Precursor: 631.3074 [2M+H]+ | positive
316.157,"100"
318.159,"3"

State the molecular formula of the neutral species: C16H18FN5O. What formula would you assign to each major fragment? 316.157 C16H19FN5O+. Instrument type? Bruker timsTOF Pro 2. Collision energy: 20 eV. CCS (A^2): 238.8.
